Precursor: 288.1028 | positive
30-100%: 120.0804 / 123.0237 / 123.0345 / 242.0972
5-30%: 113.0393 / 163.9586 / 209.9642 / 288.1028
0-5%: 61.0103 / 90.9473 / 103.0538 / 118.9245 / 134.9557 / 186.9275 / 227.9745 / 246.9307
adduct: [M+H]+
neutral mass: 287.0958
formula: C16H14FNO3
fragments: 242.0972 C15H13FNO+; 123.0237 C7H4FO+; 120.0804 C8H10N+; 103.0538 C8H7+
name: 2-[(4-fluorophenyl)formamido]-3-phenylpropanoic acid
smiles: O=C(NC(Cc1ccccc1)C(=O)O)c1ccc(F)cc1
instrument: Orbitrap ID-X
collision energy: stepped or merged NCE 15/20/60
